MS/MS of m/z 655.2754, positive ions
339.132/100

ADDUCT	[2M+Na]+
FORMULA	C17H20N2O4
FRAGMENTS	339.132 C17H20N2NaO4+
INSTRUMENT	Bruker timsTOF Pro 2
COLLISION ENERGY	20 eV
CCS	250.1
